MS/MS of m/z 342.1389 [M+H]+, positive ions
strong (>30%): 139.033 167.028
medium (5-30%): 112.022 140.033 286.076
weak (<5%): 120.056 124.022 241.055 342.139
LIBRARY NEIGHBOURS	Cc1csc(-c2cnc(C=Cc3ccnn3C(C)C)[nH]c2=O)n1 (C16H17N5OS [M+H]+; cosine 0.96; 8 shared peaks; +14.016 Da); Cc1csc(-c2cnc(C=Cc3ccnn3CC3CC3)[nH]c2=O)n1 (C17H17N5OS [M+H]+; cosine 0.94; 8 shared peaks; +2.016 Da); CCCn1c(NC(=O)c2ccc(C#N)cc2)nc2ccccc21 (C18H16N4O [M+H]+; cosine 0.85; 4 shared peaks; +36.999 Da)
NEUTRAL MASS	341.1310
FORMULA	C17H19N5OS
PRECURSOR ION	C17H20N5OS+
GROUPS	pyrazole; thiazole; pyrimidine
SMILES	Cc1csc(-c2cnc(C=Cc3ccnn3CC(C)C)[nH]c2=O)n1
INSTRUMENT	Bruker timsTOF Pro 2
COLLISION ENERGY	40 eV
CCS	188.8
